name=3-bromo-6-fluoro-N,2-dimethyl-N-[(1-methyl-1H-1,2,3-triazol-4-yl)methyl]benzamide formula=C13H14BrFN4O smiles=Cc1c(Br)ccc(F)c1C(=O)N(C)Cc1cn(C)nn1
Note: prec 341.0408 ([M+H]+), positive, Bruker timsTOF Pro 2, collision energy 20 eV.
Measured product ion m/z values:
68.050	50
214.951	935
227.982	667
245.993	695
313.035	91
341.041	999
CCS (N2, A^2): 167.7
